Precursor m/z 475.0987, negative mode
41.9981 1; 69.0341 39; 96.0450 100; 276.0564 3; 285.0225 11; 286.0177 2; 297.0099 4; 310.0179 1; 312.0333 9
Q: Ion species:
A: [M+HCOO]-
Q: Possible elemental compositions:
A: C21H17ClF2N4O2 (-0.7 ppm), C18H24Cl2N4O2S (+1.8 ppm), C18H23ClF4O3S (+2.9 ppm), C24H15F5O2 (+3.0 ppm); 146 CHNOPSFCl formulas within 5 ppm
Q: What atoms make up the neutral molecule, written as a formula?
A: C21H17ClF2N4O2
Q: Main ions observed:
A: 96.0450 C5H6NO-, 69.0341 C4H5O-
Q: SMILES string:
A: C=CC(=O)N1CCN(c2ncnc3c(F)c(-c4c(O)cccc4F)c(Cl)cc23)CC1
Q: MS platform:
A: Orbitrap ID-X
Q: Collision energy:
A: NCE 60
